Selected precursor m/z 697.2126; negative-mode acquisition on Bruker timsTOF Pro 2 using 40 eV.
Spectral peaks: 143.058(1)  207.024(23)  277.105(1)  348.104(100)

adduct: [2M-H]-
formula: C16H19N3O4S
fragments: 207.024 C9H7N2O2S-
rdbe: 9
smiles: CC1CCCN(S(=O)(=O)c2cnn(-c3ccccc3)c2)C1C(=O)O
